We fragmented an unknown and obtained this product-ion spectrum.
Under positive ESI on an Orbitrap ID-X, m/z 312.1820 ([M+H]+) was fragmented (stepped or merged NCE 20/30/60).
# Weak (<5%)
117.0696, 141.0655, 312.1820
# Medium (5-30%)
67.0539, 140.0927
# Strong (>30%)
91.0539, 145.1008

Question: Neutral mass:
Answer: 311.1746
Question: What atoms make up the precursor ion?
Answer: C17H22N5O+
Question: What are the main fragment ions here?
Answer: 145.1008 C11H13+, 140.0927 C5H10N5+, 91.0539 C7H7+, 67.0539 C5H7+
Question: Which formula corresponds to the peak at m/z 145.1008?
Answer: C11H13+
Question: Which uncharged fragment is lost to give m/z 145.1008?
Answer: C6H9N5O
Question: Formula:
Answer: C17H21N5O
Question: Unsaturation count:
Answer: 10
Question: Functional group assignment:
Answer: amide; benzene ring; pyrrolidine
Question: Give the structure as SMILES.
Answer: O=C(N1CCC(c2nn[nH]n2)C1)C1(c2ccccc2)CCCC1
